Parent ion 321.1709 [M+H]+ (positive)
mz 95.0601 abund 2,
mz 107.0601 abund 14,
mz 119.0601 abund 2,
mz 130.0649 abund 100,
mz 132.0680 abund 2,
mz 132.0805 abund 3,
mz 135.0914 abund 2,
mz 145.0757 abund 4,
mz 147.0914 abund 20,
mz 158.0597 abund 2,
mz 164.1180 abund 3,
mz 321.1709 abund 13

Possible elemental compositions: C19H20N4O (-0.3 ppm), C18H24O5 (+3.9 ppm), C12H17FN10 (+4.5 ppm); 15 CHNOPSFCl formulas within 5 ppm. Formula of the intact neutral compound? C19H20N4O. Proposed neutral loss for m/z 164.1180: C10H7NO. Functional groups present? amide; benzene ring; pyridine; indole; pyrrolidine. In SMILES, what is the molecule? O=C(Cn1ccc2ccccc21)NC1CCN(c2ccccn2)C1. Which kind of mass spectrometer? Orbitrap ID-X. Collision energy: NCE 45%.
